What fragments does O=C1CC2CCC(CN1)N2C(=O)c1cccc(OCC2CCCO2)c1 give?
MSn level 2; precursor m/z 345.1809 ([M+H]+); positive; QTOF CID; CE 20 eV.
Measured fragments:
(345.182,100)
(205.087,75)
(303.171,32)
(123.092,22)
(327.171,13)
Collision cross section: 179.2
